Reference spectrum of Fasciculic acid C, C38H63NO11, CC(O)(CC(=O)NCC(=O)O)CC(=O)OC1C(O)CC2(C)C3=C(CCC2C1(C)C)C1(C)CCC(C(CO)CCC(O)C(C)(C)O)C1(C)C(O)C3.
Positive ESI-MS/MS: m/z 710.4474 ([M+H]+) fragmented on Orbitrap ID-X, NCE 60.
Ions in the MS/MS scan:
mz: [138.0548, 109.0282, 76.0390, 166.0499, 156.0654, 99.0439, 127.0387, 110.0598]
int: [100, 87, 22, 18, 12, 10, 10, 10]
label: ["C7H8NO2+", "C6H5O2+", "C2H6NO2+", "C8H8NO3+", "C7H10NO3+", "C5H7O2+", "C6H7O3+", "C6H8NO+"]
